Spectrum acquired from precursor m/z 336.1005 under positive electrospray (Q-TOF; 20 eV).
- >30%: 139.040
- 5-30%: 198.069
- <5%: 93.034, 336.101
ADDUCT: [M+H]+
NEUTRAL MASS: 335.0924
CANDIDATE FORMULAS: C8H20ClFN5O4P (+2.0 ppm), C17H18ClNO4 (+2.4 ppm), C17H19Cl2N3 (-7.1 ppm), C12H15F6NO3 (-7.1 ppm), C14H22ClNO4S (-7.7 ppm); 77 CHNOPSFCl formulas within 10 ppm
FORMULA: C17H18ClNO4
SMILES: c1cc(C2CN(C(C)c3ccc(C(=O)O)o3)CCO2)ccc1Cl
